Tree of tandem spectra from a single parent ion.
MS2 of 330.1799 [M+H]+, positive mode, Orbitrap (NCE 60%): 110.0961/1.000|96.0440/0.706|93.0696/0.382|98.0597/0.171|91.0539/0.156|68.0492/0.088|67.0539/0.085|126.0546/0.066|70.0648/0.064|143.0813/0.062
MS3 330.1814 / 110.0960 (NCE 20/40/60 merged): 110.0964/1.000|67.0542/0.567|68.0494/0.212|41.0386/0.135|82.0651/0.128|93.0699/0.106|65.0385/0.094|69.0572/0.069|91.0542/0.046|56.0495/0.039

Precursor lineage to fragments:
C18H24N3O3+, minus C11H12N2O3 gives C7H12N+
1. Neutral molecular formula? C18H23N3O3
2. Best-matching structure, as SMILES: O=C1CCC(C(=O)N2C3CCC2CC(Oc2ccccn2)C3)CN1
